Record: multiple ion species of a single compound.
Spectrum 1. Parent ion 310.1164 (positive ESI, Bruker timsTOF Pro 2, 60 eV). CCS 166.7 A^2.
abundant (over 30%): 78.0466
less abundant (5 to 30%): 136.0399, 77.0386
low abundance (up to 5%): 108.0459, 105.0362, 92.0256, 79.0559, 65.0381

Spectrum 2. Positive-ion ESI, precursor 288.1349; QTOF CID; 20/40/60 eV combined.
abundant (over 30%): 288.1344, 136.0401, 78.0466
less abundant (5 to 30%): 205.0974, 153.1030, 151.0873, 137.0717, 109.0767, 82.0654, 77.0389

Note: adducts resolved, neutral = 287.1272 from 310.1164 as [M+Na]+; 287.1276 from 288.1349 as [M+H]+.
Formula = C15H17N3O3
Fragments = from the [M+H]+ precursor, 205.0974 C11H13N2O2+; 153.1030 C8H13N2O+; 137.0717 C7H9N2O+; 136.0401 C7H6NO2+; 78.0466 C6H6+
Smiles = Cc1cc(CN(Cc2ccccc2[N+](=O)[O-])C2CC2)no1
Name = N-[(5-methyl-1,2-oxazol-3-yl)methyl]-N-[(2-nitrophenyl)methyl]cyclopropanamine
